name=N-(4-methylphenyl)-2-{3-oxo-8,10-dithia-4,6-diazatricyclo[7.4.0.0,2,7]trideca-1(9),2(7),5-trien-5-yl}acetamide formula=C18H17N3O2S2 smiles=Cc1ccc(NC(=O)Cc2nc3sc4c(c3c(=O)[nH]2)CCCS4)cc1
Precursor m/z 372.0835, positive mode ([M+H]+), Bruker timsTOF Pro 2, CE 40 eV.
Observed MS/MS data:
masses = [237.0152, 195.0044, 265.0109, 239.0115, 108.0808, 162.0250, 236.9793, 219.9892]
heights = [100, 15, 13, 11, 6, 5, 5, 3]
assignment = ["C10H9N2OS2+", "C8H7N2S2+", "C11H9N2O2S2+", "", "C7H10N+", "C8H6N2S+", "C9H5N2O2S2+", "C10H6NOS2+"]
CCS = 191.4
